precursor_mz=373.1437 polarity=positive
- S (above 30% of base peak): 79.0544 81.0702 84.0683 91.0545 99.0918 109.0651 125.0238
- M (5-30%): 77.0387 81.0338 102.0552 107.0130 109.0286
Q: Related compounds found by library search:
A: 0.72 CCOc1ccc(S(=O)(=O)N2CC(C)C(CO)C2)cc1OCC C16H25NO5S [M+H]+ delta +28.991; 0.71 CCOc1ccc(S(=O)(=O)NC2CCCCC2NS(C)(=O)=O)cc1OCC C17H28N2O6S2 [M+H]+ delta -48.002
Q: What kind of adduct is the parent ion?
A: [M+H]+
Q: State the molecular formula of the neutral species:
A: C16H24N2O6S
Q: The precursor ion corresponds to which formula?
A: C16H25N2O6S+
Q: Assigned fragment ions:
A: 109.0651 C7H9O+, 109.0286 C6H5O2+, 102.0552 C4H8NO2+, 99.0918 C5H11N2+, 91.0545 C7H7+, 84.0683 C4H8N2+, 81.0338 C5H5O+, 77.0387 C6H5+
Q: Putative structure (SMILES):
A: CCOc1ccc(S(=O)(=O)N2CCN(CC(=O)O)CC2)cc1OCC
Q: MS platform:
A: Bruker timsTOF Pro 2
Q: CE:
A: 60 eV
Q: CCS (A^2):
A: 194.2
